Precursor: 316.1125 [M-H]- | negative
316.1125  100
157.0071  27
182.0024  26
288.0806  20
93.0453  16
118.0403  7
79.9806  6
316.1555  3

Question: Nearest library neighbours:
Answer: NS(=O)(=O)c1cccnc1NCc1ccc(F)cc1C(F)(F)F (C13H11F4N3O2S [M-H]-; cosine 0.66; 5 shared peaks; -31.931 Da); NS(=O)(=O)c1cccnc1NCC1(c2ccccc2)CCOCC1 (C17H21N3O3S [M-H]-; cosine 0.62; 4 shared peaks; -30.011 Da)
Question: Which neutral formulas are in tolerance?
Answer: C16H19N3O2S (-0.1 ppm), C16H16F5N (-1.6 ppm), C9H19N9S2 (-2.2 ppm), C11H14F3N7O (-4.5 ppm); 24 CHNOPSFCl formulas within 5 ppm
Question: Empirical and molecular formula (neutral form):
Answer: C16H19N3O2S
Question: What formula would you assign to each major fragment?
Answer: 288.0806 C14H14N3O2S-, 157.0071 C5H5N2O2S-, 93.0453 C5H5N2-, 79.9806 H2NO2S-
Question: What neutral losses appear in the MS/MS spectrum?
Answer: C2H4 (ethylene) to 288.0806
Question: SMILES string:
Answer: NS(=O)(=O)c1cccnc1NCC1(c2ccccc2)CCC1
Question: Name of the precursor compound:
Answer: 2-{[(1-phenylcyclobutyl)methyl]amino}pyridine-3-sulfonamide
Question: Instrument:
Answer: Orbitrap ID-X
Question: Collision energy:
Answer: merged NCE 20/45/60
